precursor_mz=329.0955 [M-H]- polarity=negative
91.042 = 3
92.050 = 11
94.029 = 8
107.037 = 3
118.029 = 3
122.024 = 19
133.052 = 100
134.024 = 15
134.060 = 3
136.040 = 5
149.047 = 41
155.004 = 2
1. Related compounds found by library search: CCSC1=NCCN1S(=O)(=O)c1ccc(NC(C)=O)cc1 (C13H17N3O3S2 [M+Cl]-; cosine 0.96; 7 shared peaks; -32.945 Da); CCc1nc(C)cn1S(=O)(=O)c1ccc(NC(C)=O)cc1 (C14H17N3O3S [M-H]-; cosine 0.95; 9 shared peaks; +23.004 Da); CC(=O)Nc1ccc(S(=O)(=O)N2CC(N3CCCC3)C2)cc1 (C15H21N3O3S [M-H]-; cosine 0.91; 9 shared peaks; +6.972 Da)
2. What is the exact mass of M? 330.1038
3. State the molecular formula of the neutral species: C17H18N2O3S
4. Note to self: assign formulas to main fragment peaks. 133.052 C8H7NO-, 92.050 C6H6N-, 91.042 C6H5N-
5. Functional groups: amide, sulfonamide, benzene ring
6. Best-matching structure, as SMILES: CC(=O)Nc1ccc(S(=O)(=O)N2CCc3ccccc3C2)cc1
7. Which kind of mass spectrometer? Orbitrap ID-X
8. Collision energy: NCE 60
